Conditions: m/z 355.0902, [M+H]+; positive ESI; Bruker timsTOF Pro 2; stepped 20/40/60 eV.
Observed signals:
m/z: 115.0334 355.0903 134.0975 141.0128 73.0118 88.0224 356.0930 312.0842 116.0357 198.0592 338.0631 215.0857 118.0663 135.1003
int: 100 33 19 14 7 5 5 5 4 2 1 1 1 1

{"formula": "C14H18N4O3S2", "smiles": "Cc1cnc(NC(=O)NCc2ccc(S(=O)(=O)N(C)C)cc2)s1", "name": "1-{[4-(dimethylsulfamoyl)phenyl]methyl}-3-(5-methyl-1,3-thiazol-2-yl)urea"}
